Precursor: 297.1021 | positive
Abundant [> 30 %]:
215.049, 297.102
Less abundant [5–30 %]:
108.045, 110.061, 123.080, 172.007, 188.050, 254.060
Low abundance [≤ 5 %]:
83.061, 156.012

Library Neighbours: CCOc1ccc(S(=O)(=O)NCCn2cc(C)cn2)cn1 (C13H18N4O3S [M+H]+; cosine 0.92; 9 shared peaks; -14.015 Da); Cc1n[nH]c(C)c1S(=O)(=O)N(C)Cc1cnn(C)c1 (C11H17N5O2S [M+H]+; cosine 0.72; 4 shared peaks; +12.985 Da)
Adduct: [M+H]+
Formula: C12H16N4O3S
Smiles: COc1ccc(S(=O)(=O)NCCn2cc(C)cn2)cn1
Name: 6-methoxy-N-[2-(4-methyl-1H-pyrazol-1-yl)ethyl]pyridine-3-sulfonamide
Instrument: Bruker timsTOF Pro 2
Collision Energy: 20 eV
Ccs: 166.1
